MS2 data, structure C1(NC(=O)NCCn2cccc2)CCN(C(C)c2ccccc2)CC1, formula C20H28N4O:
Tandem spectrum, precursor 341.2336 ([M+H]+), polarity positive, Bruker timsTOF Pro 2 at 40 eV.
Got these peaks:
Ion m/z | norm. int. | ion
77.040 | 5 | C6H5+
79.055 | 5 | C6H7+
84.082 | 21 | C5H10N+
101.108 | 7 | C5H13N2+
103.055 | 6 | C8H7+
105.071 | 100 | C8H9+
111.093 | 3 | C6H11N2+
127.087 | 33 | C6H11N2O+
